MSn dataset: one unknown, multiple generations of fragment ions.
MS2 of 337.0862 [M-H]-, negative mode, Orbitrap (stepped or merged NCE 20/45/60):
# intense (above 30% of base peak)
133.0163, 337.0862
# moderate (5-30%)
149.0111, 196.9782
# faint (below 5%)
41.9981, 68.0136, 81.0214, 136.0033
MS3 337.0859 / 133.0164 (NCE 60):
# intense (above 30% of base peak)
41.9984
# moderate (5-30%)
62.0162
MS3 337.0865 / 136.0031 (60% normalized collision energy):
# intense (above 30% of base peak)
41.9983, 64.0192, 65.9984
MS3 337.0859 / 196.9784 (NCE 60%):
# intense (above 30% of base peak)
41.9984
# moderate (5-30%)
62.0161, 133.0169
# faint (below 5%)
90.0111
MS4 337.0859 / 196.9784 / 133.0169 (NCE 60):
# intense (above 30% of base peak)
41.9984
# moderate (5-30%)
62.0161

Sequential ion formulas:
C15H17N2O5S-, minus C8H14NO3S gives C7H3NO2-
C15H17N2O5S-, minus C8H14NO gives C7H3NO4S-, minus O2S gives C7H3NO2-
Proposed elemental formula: C15H18N2O5S
Please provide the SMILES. O=c1[nH]c2ccc(S(=O)(=O)N3CCOC4(CCCC4)C3)cc2o1
